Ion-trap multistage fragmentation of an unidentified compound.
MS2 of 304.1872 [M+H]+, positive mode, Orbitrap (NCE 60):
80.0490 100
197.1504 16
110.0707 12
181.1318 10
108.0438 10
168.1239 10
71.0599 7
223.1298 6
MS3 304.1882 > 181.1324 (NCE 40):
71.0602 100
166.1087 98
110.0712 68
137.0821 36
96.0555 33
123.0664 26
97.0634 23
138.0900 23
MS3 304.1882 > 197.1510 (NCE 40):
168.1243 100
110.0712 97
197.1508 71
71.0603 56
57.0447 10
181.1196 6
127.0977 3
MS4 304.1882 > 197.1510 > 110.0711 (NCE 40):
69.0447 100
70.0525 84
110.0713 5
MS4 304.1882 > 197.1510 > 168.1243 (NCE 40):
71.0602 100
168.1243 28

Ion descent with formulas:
C14H22N7O+ -(C6H7N2O)-> C8H15N5+
C14H22N7O+ -(C6H5NO)-> C8H17N6+ -(CH3N)-> C7H14N5+
{"formula": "C14H21N7O", "smiles": "CN(C)c1nc(CNC(=O)Cn2cccc2)nc(N(C)C)n1"}
